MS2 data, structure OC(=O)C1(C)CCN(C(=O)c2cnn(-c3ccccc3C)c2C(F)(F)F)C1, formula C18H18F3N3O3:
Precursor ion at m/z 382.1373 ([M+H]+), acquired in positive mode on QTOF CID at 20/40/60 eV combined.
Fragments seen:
205.058(6)
233.053(18)
253.060(100)
336.133(5) C17H17F3N3O+
362.133(18) C18H18F2N3O3+
382.138(43) C18H19F3N3O3+
